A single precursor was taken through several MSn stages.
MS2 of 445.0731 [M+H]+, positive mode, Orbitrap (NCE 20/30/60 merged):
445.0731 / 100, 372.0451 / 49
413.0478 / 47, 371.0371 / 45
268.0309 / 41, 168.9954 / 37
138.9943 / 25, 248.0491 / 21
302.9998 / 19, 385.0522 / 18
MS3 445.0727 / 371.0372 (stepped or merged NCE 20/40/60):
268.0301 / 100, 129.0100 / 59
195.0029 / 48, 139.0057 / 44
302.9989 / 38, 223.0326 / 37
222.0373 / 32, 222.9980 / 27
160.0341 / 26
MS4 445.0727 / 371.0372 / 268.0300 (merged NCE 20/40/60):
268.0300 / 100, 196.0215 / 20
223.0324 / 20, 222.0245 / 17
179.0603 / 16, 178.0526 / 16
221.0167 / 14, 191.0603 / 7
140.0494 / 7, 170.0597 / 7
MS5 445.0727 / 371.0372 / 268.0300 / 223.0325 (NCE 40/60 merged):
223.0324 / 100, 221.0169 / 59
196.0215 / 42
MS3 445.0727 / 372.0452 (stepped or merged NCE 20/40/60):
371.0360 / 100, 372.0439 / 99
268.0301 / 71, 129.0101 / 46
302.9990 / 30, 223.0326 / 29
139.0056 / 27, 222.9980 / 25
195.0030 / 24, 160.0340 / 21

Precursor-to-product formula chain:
C20H18ClN4O4S+, minus C3H6O2 gives C17H12ClN4O2S+
Assigned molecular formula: C20H17ClN4O4S
Proposed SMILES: COC(=O)CC1N=C(c2ccc(Cl)cc2)c2c(sc(C(=O)O)c2C)-n2c(C)nnc21
Compound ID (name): PROTAC BET-binding moiety 2
